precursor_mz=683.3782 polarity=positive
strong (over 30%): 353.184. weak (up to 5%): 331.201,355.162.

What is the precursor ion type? [2M+Na]+
Formula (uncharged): C19H26N2O3
What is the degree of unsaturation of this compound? 8
MS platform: Bruker timsTOF Pro 2
Energy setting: 20 eV
CCS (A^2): 248.8
